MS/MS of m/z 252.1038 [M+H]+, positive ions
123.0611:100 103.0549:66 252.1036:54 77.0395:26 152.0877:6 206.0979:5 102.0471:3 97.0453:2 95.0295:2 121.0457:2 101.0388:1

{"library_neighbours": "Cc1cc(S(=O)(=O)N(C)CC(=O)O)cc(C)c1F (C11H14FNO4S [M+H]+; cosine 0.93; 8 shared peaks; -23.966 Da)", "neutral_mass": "251.0958", "formula": "C13H14FNO3", "neutral_losses": "CH2O2 (formic acid (or H2O + CO)) to 206.0979", "smiles": "O=C(O)C1CC(=O)N(CCc2ccc(F)cc2)C1", "instrument": "Bruker timsTOF Pro 2", "collision_energy": "20/40/60 eV combined", "ccs": "151.4"}
